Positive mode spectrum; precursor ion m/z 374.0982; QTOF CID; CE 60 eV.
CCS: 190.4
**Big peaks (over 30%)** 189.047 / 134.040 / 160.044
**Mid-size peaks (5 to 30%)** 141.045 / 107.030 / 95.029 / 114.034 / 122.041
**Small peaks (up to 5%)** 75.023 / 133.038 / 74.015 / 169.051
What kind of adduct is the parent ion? [M+H]+
neutral_monoisotopic_mass: 373.0896
What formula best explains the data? C18H16FN3O3S
Q: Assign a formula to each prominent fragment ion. 189.047 C10H6FN2O+; 114.034 C8H4N+; 95.029 C6H4F+; 75.023 C6H3+
Total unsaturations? 12
Identity: 1-(2-fluorophenyl)-N-(4-methanesulfonylphenyl)-N-methyl-1H-pyrazole-3-carboxamide
Proposed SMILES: CN(C(=O)c1ccn(-c2ccccc2F)n1)c1ccc(S(C)(=O)=O)cc1
